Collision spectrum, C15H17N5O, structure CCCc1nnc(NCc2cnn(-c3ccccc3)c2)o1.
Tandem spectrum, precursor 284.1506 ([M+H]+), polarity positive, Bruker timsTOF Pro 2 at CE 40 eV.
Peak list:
77.039 7 C6H5+
103.055 6
104.049 7
117.057 11
128.050 25 C9H6N+
129.044 3
130.066 21
140.050 4 C10H6N+
142.054 5 C9H6N2+
156.069 4 C10H8N2+
157.077 100 C10H9N2+
